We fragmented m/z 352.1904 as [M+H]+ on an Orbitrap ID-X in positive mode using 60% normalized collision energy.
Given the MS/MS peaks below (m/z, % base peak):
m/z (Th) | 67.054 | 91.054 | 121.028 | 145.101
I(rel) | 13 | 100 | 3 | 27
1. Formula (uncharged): C22H25NO3
2. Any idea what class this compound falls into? Phenylacetamides
3. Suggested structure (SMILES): CC(NC(=O)C1(c2ccccc2)CCCC1)C1COc2ccccc2O1
4. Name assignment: N-[1-(2,3-dihydro-1,4-benzodioxin-2-yl)ethyl]-1-phenylcyclopentanecarboxamide
